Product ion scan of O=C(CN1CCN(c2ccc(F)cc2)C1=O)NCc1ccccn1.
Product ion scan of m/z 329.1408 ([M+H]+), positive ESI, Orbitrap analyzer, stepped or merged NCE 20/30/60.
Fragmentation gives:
44.0493 | 30 C2H6N+; 56.0492 | 204 C3H6N+; 122.0397 | 38 C7H5FN+; 148.0554 | 21 C9H7FN+; 165.0820 | 37 C9H10FN2+; 193.0771 | 999 C10H10FN2O+; 221.0722 | 256 C11H10FN2O2+; 329.1408 | 452 C17H18FN4O2+
